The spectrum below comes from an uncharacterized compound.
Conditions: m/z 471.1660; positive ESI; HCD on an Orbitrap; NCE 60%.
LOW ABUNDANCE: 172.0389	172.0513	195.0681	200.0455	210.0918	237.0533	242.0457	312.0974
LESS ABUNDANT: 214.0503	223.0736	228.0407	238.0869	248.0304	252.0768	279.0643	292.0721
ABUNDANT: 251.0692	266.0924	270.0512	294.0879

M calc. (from [M+H]+): 471.1660 - 1.0073 = 470.1587 Da
5 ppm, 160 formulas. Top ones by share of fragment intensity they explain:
C24H24F2N4O2S -0.2 ppm, 100%
C26H22N4O5 -0.6 ppm, 100%
C17H24FN8O5P -0.9 ppm, 100%
Tie-break: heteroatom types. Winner C26H22N4O5 (-0.6 ppm, RDBE 18); runner-up C24H24F2N4O2S needs more element kinds.
What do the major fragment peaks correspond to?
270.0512 C13H8N3O4+, loss of C13H15NO
252.0768 C14H10N3O2+, loss of C12H13NO3
251.0692 C16H11O3+, loss of C10H12N4O2
238.0869 C15H12NO2+, loss of C11H11N3O3
228.0407 C11H6N3O3+, loss of C15H17NO2
223.0736 C13H9N3O+, loss of C13H14NO4
172.0513 C9H6N3O+, loss of C17H17NO4
Note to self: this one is COc1ccc(C2CC(c3c(O)cc(C)oc3=O)=Nc3c(C(=O)Nc4ccccc4)cnn32)cc1, C26H22N4O5.
